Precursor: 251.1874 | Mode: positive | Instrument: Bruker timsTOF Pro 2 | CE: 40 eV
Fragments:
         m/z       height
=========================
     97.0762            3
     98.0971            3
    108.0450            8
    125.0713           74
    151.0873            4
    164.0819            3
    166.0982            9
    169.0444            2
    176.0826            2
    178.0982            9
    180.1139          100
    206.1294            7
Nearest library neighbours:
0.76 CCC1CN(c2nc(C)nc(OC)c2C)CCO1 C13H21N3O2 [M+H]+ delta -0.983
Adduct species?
[M+H]+
Enter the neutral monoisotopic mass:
250.1794
Empirical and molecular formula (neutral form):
C13H22N4O
Fragment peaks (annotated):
180.1139 C9H14N3O+; 166.0982 C8H12N3O+; 125.0713 C6H9N2O+
rdbe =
5
Detected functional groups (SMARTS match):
methoxy; tertiary amine; piperazine; pyrimidine
Which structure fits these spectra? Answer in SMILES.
n1c(C)nc(OC)c(C)c1N1CCN(CC)CC1
